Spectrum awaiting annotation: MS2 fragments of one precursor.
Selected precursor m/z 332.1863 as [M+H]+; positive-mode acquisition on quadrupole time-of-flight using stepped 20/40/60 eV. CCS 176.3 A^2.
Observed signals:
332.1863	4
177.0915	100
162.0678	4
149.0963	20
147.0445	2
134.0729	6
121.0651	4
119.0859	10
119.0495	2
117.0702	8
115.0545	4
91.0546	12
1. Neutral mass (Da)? 331.1784
2. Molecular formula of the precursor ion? C19H26NO4+
3. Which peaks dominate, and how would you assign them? 177.0915 C11H13O2+; 149.0963 C10H13O+; 119.0859 C9H11+; 117.0702 C9H9+; 91.0546 C7H7+
4. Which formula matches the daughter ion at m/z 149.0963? C10H13O+
5. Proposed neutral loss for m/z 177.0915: C8H13NO2
6. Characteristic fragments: 91.0546 = benzyl/tropylium
7. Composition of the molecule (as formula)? C19H25NO4
8. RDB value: 8
9. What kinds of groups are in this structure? methoxy; tertiary amine; benzene ring; furan
10. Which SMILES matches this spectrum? COCCN(Cc1ccco1)Cc1cc(OC)cc2c1OC(C)C2
